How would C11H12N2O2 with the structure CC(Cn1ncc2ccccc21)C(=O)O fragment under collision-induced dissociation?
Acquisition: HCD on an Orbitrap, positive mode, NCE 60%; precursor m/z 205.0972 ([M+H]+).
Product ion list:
131.060 999
41.038 751
103.054 688
104.049 419
95.049 415
69.033 380
77.038 147
105.044 97
